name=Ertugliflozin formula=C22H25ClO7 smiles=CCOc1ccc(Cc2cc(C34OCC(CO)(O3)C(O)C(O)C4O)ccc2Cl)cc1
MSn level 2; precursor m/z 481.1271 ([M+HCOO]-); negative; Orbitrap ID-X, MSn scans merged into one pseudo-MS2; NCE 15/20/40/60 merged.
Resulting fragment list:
# intense (above 30% of base peak)
44.998 303.078 [C17H16ClO3-] 435.120 [C22H24ClO7-] 481.125
# faint (below 5%)
55.019 [C3H3O-] 181.065 [C13H9O-] 236.047 245.073 [C15H14ClO-]
